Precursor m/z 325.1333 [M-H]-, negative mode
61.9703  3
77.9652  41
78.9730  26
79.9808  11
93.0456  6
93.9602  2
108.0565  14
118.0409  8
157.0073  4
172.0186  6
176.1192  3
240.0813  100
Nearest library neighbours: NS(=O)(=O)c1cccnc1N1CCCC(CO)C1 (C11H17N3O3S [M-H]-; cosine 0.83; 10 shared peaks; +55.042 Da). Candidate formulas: C13H24ClFN2O4 (-0.9 ppm), C14H22N4O3S (-2.1 ppm), C16H23ClN2O3 (+2.6 ppm), C14H19F5N2O (-3.6 ppm), C22H18N2O (-4.1 ppm); 19 CHNOPSFCl formulas within 5 ppm. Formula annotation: C14H22N4O3S. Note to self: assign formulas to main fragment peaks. 240.0813 C10H14N3O2S-; 93.0456 C5H5N2-; 79.9808 H2NO2S-; 78.9730 HNO2S-; 77.9652 NO2S-. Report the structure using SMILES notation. CC(C)NC(=O)NS(=O)(=O)c1cnccc1N1CCCCC1. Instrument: Orbitrap ID-X. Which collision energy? NCE 60%.
